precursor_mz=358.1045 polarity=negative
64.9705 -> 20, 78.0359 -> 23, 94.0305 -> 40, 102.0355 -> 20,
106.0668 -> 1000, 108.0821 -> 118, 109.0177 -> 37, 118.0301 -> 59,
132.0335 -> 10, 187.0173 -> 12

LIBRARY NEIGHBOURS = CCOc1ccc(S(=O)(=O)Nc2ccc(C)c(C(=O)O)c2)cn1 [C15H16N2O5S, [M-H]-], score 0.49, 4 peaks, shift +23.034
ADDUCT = [M-H]-
FORMULA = C15H19F2N3O3S
RDBE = 7
SMILES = N#CC1(CNS(=O)(=O)c2cccnc2OCC(F)F)CCCCC1
INSTRUMENT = Bruker timsTOF Pro 2
COLLISION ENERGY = 60 eV
CCS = 178.4
